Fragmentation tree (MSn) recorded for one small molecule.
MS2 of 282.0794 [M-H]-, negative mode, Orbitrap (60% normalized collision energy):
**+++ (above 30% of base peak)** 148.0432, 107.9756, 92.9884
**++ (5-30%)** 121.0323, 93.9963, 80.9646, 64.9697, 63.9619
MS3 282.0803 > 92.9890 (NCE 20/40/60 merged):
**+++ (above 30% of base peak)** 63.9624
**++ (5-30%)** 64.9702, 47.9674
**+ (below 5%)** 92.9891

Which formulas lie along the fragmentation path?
C13H16NO4S- -(C12H13O2)-> CH3NO2S-
formula	C13H17NO4S
smiles	CN(Cc1ccc(C(=O)O)cc1)S(=O)(=O)CC1CC1
